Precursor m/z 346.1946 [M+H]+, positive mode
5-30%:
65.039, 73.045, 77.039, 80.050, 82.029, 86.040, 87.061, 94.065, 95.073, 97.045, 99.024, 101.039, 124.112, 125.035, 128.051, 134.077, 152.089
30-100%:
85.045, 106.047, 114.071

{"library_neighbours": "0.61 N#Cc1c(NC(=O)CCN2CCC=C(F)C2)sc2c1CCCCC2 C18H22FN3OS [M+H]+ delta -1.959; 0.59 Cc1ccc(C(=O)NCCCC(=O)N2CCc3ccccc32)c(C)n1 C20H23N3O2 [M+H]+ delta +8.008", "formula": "C16H25F2N3O3", "fragments": "114.071 C6H9FN+, 106.047 C4H6F2N+, 94.065 C6H8N+, 86.040 C4H5FN+, 85.045 C5H6F+", "smiles": "CCC(CC)c1cc(CNC(=O)N2CCC(F)(F)C(CO)C2)on1", "instrument": "Bruker timsTOF Pro 2", "collision_energy": "60 eV", "ccs": "180.4"}
